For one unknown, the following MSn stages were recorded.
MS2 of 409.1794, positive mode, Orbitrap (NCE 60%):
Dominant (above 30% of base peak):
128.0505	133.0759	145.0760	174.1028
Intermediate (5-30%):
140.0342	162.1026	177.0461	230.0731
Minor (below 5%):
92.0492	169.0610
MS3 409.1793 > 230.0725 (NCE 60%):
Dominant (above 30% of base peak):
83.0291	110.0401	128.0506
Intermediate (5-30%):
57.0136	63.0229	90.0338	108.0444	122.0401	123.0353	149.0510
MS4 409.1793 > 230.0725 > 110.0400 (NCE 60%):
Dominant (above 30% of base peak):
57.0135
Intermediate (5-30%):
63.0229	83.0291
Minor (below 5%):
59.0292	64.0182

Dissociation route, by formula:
C21H22FN6O2+ -(C9H13N3O)-> C12H9FN3O+ -(C6H4N2O)-> C6H5FN+
Question: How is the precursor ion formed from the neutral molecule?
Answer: [M+H]+
Question: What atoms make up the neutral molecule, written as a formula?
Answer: C21H21FN6O2
Question: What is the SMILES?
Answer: O=C(NCc1ncccc1F)c1coc(CCNCCc2nc3ccccc3[nH]2)n1
